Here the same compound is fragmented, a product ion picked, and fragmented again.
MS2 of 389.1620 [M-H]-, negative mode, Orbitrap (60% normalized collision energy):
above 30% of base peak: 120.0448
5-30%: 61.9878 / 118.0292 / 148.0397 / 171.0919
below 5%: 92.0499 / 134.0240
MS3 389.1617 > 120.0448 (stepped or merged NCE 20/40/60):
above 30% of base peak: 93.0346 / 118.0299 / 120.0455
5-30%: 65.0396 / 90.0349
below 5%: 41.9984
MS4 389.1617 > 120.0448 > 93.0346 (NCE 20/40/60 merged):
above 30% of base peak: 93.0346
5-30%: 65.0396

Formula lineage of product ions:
C22H21N4O3- -(C15H15N3O2)-> C7H6NO- -(CHN)-> C6H5O-
Formula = C22H22N4O3
Smiles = Cc1nn(CCNC(=O)Cn2c(=O)oc3ccccc32)c(C)c1-c1ccccc1
